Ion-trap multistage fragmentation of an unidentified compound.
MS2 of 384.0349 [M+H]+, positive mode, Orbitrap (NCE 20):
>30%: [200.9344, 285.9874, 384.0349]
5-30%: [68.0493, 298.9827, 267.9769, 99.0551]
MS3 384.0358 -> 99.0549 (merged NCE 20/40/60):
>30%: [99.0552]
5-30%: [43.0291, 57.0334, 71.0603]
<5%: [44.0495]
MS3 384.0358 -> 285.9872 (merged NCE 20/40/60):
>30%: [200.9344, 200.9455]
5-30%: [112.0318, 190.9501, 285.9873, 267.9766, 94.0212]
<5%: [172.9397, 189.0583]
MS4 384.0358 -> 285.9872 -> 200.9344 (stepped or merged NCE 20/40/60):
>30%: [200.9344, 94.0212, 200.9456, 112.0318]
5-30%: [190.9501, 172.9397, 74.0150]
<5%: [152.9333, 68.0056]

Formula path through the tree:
C15H16BrFN3O3+ -(C11H9BrFNO2)-> C4H7N2O+
C15H16BrFN3O3+ -(C4H6N2O)-> C11H10BrFNO2+ -(C4H7NO)-> C7H3BrFO+
Q: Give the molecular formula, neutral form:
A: C15H15BrFN3O3
Q: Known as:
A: (3R,5R)-1-(3-bromo-5-fluorobenzoyl)-5-(5-ethyl-1,3,4-oxadiazol-2-yl)pyrrolidin-3-ol
Q: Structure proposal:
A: CCc1nnc(C2CC(O)CN2C(=O)c2cc(F)cc(Br)c2)o1
